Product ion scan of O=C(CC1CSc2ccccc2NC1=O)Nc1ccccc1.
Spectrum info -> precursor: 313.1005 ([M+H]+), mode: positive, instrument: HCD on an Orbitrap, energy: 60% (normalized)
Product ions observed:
Less abundant (5-30%): [41.0386	55.0178	130.0650	152.0164	159.0678	178.0322	202.0322]
Abundant (above 30% of base peak): [124.0214	131.0728	136.0215	150.0371	164.0165	164.0528	174.0373	192.0478	220.0428]
